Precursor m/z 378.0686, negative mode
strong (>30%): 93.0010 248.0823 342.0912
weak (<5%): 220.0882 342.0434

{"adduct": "[M+Cl]-", "formula": "C17H17N3O3S", "fragments": "342.0912 C17H16N3O3S-, 248.0823 C15H10N3O-, 93.0010 C2H5O2S-", "groups": "amide; sulfone; benzene ring; imidazole", "smiles": "CS(=O)(=O)CC(=O)NCc1ccc(-n2cnc3ccccc32)cc1", "instrument": "Orbitrap ID-X", "collision_energy": "NCE 20%"}
